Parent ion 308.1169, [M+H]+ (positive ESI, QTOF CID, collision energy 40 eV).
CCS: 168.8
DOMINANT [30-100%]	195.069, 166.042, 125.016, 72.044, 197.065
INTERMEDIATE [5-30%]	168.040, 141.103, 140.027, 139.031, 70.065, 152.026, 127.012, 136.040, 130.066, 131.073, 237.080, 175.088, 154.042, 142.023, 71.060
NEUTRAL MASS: 307.1088
PRECURSOR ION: C15H19ClN3O2+
FRAGMENTS: 195.069 C10H12ClN2+; 166.042 C9H9ClN+; 125.016 C7H6Cl+
DIAGNOSTIC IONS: 125.016 = chlorobenzyl
FORMULA: C15H18ClN3O2
RDBE: 8
GROUPS: amide; lactam; tertiary amine; benzene ring; piperazine; aryl chloride
SMILES: C1CN(CC(=O)NCC=C)C(c2ccccc2Cl)C(=O)N1
NAME: 2-[2-(2-chlorophenyl)-3-oxopiperazin-1-yl]-N-(prop-2-en-1-yl)acetamide
